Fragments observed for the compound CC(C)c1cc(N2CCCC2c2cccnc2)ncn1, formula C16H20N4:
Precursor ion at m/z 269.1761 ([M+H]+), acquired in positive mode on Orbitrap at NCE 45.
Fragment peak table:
115.0539 ... 112
117.0570 ... 181
122.0835 ... 54
123.0788 ... 43
130.0648 ... 267
132.0804 ... 999
136.0867 ... 103
138.1023 ... 209
150.1022 ... 162
151.1100 ... 148
177.1259 ... 50
269.1762 ... 532
